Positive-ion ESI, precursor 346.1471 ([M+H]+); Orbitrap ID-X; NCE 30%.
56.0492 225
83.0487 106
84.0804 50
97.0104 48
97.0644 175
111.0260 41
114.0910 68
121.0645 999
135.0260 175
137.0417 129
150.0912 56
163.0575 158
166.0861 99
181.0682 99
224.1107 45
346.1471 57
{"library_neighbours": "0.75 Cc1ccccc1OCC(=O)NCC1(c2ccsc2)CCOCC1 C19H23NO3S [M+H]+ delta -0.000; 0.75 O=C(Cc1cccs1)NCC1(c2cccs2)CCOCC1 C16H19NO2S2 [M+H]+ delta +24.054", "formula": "C19H23NO3S", "smiles": "CC(Oc1ccccc1)C(=O)NCC1(c2cccs2)CCOCC1"}
